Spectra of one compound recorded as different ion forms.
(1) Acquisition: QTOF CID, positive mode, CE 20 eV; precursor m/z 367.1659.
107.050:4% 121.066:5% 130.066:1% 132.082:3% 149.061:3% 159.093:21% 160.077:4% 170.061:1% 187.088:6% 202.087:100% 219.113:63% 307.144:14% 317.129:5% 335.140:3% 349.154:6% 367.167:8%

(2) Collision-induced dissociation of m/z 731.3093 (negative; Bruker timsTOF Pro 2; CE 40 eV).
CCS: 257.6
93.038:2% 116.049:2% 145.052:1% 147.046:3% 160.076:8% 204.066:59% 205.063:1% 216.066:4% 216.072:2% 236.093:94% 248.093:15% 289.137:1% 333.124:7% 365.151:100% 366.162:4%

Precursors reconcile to 366.1586 from 367.1659 as [M+H]+, 366.1583 from 731.3093 as [2M-H]-.
Question: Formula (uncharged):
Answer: C21H22N2O4
Question: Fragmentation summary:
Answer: from the [M+H]+ precursor, 307.144 C19H19N2O2+; 219.113 C12H15N2O2+; 202.087 C12H12NO2+; 187.088 C11H11N2O+; 159.093 C10H11N2+
Question: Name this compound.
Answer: methyl (2S)-2-[3-(2-hydroxyphenyl)propanamido]-3-(1H-indol-3-yl)propanoate
Question: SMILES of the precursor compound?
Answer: COC(=O)C(Cc1c[nH]c2ccccc12)NC(=O)CCc1ccccc1O
